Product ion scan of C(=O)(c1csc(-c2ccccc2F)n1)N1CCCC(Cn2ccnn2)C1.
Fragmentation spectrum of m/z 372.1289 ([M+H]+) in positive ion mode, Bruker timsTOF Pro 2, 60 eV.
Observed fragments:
206.008/73(C10H5FNOS+) 178.013/100(C9H5FNS+) 151.002/13 146.041/9 139.002/5 134.041/55 107.030/4 84.975/7
Collision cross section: 179.9
